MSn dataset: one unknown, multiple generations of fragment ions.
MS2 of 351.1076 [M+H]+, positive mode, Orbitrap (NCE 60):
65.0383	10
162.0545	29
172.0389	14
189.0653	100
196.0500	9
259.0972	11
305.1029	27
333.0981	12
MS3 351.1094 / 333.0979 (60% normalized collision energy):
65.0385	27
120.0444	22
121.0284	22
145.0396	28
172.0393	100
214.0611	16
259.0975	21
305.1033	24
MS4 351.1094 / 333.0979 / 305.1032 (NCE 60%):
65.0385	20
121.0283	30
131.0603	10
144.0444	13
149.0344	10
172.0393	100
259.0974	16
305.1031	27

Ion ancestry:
C18H15N4O4+, minus H2O gives C18H13N4O3+, minus CO gives C17H13N4O2+
Question: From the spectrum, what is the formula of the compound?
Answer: C18H14N4O4
Question: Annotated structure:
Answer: c1(C(=O)O)cccc(Nc2ccnc(Nc3ccc(C(=O)O)cc3)n2)c1
